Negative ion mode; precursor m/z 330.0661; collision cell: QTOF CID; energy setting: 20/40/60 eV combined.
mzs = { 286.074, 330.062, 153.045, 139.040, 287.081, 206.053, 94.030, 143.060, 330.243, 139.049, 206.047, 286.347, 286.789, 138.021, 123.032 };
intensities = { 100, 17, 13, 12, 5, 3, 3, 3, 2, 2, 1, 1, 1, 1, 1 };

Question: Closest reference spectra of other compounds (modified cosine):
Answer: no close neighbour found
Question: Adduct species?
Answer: [M-H]-
Question: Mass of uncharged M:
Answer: 331.0726
Question: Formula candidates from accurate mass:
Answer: C13H21Cl2F2NS (-1.8 ppm), C13H17NO7S (+2.4 ppm), C10H12F2N7O2P (-7.4 ppm), C17H9N5O3 (+8.6 ppm), C10H19Cl2N3O5 (+9.7 ppm); 77 CHNOPSFCl formulas within 10 ppm
Question: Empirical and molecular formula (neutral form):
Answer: C13H17NO7S
Question: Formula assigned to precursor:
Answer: C13H16NO7S-
Question: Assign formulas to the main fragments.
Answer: 206.053 C7H12NO4S-; 139.040 C7H7O3-; 94.030 C5H4NO-
Question: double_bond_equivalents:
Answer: 6
Question: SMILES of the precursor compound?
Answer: C1(C(=O)O)CCCN(S(=O)(=O)c2cc(C(=O)OC)c(C)o2)C1
